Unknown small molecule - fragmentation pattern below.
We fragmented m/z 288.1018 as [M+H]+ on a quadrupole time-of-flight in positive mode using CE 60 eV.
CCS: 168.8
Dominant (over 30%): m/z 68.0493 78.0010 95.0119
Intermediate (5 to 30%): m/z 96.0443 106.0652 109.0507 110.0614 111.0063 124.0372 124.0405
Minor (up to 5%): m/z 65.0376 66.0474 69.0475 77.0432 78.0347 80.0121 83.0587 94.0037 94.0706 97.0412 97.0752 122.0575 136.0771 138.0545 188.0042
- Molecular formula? C11H17N3O4S
- List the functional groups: amide, secondary amine, sulfonamide, piperazine, furan
- Connectivity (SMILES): CNS(=O)(=O)c1ccc(C(=O)N2CCNC(C)C2)o1
